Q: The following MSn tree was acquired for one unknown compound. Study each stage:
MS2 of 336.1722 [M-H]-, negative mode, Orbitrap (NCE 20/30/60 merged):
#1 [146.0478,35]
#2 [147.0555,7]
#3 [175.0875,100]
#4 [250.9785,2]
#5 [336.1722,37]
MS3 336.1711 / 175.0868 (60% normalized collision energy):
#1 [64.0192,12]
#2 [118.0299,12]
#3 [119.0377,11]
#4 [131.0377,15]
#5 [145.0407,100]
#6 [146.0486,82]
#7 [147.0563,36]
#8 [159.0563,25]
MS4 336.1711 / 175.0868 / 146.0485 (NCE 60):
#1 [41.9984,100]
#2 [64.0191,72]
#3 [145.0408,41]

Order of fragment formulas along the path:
C20H22N3O2-, minus C10H11NO gives C10H11N2O-, minus C2H5 gives C8H6N2O-
formula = C20H23N3O2
smiles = CCN1C(=O)Cc2cc(NC(=O)NCCCc3ccccc3)ccc21
